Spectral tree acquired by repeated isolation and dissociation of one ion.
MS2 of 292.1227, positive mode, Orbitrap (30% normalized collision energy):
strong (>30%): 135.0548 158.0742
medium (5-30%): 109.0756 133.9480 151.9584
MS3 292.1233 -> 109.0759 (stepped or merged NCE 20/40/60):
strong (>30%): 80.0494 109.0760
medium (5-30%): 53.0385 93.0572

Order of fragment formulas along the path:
C13H18N5OS+ -(C7H9N3OS)-> C6H9N2+
Adduct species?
[M+H]+
From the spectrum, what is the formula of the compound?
C13H17N5OS
Identified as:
3-(3-tert-butyl-1,2,4-thiadiazol-5-yl)-1-[(pyridin-3-yl)methyl]urea
SMILES:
CC(C)(C)c1nsc(NC(=O)NCc2cccnc2)n1
